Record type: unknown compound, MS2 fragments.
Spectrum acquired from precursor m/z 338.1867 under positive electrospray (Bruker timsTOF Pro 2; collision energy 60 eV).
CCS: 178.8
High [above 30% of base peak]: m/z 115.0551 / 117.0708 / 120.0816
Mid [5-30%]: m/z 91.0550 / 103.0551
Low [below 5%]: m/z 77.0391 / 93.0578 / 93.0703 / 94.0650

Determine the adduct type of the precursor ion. [M+H]+
Give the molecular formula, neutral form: C20H23N3O2
Structure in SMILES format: CC(=O)Nc1cccc(C(C)NC(=O)NC2Cc3ccccc3C2)c1
